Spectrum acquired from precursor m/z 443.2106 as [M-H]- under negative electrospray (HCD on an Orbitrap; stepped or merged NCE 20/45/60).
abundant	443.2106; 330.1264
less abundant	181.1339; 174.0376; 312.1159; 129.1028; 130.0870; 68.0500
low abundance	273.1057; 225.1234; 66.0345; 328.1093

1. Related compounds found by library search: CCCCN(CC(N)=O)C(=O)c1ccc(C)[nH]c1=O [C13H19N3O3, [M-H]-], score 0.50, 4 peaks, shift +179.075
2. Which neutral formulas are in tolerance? C21H34FN2O5P (-2.4 ppm), C23H32N4O3S (-3.7 ppm), C24H30F2N4S (+4.4 ppm), C18H35F2N2O6P (-5.0 ppm); 69 CHNOPSFCl formulas within 5 ppm
3. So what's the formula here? C23H32N4O3S
4. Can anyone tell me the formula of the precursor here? C23H31N4O3S-
5. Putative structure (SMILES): Cc1ncsc1-c1ccc(C(C)NC(=O)C2CC(O)CN2C(=O)C(N)C(C)(C)C)cc1
6. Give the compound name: E3 ligase Ligand 1A
